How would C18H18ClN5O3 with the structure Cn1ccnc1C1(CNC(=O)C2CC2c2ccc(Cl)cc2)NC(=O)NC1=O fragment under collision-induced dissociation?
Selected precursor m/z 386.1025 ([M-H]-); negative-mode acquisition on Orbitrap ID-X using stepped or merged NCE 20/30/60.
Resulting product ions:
(41.9981 36) "CNO-"
(112.0401 3)
(121.0767 4)
(135.0560 30) "C7H7N2O-"
(164.0335 3)
(179.0570 100) "C7H7N4O2-"
(189.0665 6) "C10H9N2O2-"
(204.0773 3) "C10H10N3O2-"
(216.0535 4) "C9H6N5O2-"
(217.0614 4)
(386.1031 6) "C18H17ClN5O3-"
